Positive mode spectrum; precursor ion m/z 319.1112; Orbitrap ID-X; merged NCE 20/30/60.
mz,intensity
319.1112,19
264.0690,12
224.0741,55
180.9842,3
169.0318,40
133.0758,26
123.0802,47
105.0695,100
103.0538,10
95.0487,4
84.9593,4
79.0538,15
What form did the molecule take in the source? [M+H]+. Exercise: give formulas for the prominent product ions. 224.0741 C11H14NO2S+; 169.0318 C8H9O2S+; 133.0758 C8H9N2+; 105.0695 C8H9+; 103.0538 C8H7+. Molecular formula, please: C16H18N2O3S. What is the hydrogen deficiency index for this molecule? 9. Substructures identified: sulfonamide, benzene ring, pyridine. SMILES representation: Cc1ccc(C)c(S(=O)(=O)N2CC(Oc3ccncc3)C2)c1.
